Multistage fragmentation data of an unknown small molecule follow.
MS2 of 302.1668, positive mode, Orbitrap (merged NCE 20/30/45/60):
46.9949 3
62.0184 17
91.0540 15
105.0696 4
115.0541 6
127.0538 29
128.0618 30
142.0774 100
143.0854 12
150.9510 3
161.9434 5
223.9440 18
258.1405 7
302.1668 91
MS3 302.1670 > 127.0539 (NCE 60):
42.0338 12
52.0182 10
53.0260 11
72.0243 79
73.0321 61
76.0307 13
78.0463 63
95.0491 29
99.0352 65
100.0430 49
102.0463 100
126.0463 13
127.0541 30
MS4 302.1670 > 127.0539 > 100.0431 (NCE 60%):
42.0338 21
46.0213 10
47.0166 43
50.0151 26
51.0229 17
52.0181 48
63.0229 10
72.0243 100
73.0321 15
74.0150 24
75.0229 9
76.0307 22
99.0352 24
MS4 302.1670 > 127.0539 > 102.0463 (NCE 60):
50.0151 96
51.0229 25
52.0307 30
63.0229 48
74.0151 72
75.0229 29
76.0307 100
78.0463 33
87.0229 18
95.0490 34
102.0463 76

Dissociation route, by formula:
C17H21FN3O+ -(C7H14FN3O)-> C10H7+ -(C2H)-> C8H6+
What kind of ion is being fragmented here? [M+H]+
Give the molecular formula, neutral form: C17H20FN3O
Resolved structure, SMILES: CCc1ncnc(NCC2(c3ccccc3)CC(O)C2)c1F
